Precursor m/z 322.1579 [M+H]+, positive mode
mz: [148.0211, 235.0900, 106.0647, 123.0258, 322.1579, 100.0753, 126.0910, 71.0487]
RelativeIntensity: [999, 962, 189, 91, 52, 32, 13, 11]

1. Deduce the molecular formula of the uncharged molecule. C16H23N3O2S
2. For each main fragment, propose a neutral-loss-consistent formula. 235.0900 C12H15N2OS+; 148.0211 C8H6NS+; 106.0647 C7H8N+; 100.0753 C5H10NO+
3. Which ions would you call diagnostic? 100.0753 = methylene-morpholinium
4. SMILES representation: CCCC(=O)NC(=S)Nc1ccc(CN2CCOCC2)cc1
5. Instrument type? Orbitrap ID-X
6. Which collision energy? stepped or merged NCE 15/20/60
